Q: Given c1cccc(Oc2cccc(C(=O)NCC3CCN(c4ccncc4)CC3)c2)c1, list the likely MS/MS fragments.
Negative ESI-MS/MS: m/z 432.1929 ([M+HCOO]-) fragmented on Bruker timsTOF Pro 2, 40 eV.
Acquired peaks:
x: [212.072,386.188,93.035,173.108,169.066,93.045,186.103,280.137]
RelativeIntensity: [1.000,0.825,0.222,0.193,0.168,0.108,0.037,0.030]
Ion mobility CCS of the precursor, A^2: 215.4
